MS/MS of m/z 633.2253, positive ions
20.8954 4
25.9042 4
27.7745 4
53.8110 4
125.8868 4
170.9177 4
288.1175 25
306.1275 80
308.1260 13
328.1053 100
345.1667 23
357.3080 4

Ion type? [2M+Na]+
Assigned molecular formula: C15H16FN3O3
Instrument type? Bruker timsTOF Pro 2
Energy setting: 40 eV
Collision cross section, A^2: 230.4
